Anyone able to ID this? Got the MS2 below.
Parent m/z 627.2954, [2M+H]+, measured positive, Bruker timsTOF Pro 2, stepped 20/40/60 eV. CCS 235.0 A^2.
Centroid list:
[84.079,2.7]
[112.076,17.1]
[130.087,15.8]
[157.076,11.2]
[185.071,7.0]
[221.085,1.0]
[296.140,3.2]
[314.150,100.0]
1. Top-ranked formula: C17H19N3O3
2. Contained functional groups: carboxylic acid; amide; benzene ring; piperidine; pyrazole
3. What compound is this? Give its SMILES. O=C(O)C1CCN(C(=O)Cc2ccc(-n3cccn3)cc2)CC1
4. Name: 1-{2-[4-(1H-pyrazol-1-yl)phenyl]acetyl}piperidine-4-carboxylic acid
